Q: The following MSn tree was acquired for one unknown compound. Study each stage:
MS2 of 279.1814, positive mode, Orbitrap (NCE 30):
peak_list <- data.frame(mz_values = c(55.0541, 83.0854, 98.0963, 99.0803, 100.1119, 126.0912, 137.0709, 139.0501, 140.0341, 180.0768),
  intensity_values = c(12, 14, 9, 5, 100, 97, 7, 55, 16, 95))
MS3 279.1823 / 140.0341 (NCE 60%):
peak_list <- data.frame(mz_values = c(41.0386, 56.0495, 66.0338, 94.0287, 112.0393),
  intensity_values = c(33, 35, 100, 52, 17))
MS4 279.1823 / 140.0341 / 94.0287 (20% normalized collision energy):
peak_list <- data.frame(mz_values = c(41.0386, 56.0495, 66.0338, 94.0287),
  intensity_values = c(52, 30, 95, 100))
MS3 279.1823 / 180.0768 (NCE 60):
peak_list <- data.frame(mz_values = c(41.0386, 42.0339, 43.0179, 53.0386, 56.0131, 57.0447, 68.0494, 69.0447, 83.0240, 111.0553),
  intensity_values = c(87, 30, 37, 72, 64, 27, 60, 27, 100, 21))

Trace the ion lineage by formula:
C14H23N4O2+, minus C6H13N gives C8H10N3O2+
The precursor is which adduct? [M+H]+. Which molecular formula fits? C14H22N4O2. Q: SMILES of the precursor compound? Cc1nnc(C2CC(NC(=O)N3CCCCCC3)C2)o1.
